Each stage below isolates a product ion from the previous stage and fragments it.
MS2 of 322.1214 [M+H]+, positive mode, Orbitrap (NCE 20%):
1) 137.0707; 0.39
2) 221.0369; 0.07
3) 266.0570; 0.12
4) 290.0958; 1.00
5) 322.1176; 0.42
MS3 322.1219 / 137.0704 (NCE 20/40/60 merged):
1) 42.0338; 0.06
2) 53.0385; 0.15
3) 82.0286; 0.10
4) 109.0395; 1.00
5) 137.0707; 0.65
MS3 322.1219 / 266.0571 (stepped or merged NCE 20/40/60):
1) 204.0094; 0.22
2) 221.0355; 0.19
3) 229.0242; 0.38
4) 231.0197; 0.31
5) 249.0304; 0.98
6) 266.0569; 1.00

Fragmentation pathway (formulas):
C15H20N3O3S+, minus C8H11NO2S gives C7H9N2O+
C15H20N3O3S+, minus CH12S gives C14H8N3O3+
formula: C15H19N3O3S
smiles: CCn1cc(C(=O)Nc2sc(C)c(C)c2C(=O)OC)c(C)n1
